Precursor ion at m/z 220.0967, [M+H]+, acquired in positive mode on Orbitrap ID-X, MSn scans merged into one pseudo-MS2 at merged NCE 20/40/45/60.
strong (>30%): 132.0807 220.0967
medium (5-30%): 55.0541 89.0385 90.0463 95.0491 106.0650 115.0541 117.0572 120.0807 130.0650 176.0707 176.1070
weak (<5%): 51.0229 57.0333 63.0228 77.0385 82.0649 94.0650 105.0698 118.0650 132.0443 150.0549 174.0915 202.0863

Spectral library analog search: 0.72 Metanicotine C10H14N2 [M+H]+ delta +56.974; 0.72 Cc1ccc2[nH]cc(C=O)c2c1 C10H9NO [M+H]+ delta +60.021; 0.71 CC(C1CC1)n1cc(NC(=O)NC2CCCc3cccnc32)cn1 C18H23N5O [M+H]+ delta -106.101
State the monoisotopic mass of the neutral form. 219.0895
Which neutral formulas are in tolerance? C10H15F2NS (+0.4 ppm), C12H13NO3 (-0.5 ppm), C7H14ClN5O (+3.4 ppm); 4 CHNOPSFCl formulas within 5 ppm
What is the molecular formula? C12H13NO3
Which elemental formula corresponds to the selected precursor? C12H14NO3+
What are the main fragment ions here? 176.1070 C11H14NO+; 132.0807 C9H10N+; 117.0572 C8H7N+; 90.0463 C7H6+; 89.0385 C7H5+
Determine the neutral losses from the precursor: CO2 (carbon dioxide) to 176.1070
Which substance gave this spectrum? 4-(2-oxopiperidin-1-yl)benzoic acid
Q: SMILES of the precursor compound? O=C(O)c1ccc(N2CCCCC2=O)cc1
